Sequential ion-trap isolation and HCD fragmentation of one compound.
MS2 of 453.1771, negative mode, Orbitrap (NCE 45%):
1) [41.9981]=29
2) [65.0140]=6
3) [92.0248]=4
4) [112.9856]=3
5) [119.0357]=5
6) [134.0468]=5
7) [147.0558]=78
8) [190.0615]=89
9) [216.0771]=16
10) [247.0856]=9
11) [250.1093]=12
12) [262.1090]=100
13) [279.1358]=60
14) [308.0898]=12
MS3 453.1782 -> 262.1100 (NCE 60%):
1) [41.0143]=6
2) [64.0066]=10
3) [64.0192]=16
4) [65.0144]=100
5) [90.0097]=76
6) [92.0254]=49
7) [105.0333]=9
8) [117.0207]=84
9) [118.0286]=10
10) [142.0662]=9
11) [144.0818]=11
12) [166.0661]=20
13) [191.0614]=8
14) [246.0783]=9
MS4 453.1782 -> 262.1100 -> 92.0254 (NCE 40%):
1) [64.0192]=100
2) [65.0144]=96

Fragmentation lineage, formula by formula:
C24H21N8O2- -(C9H9N3O2)-> C15H12N5-
- Which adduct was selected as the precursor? [M-H]-
- Elemental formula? C24H22N8O2
- Suggested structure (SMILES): c12ccc(C(=O)NCCC3CN(c4ncnc5[nH]ncc45)c4ccccc43)cc1n(C)c(=O)[nH]2
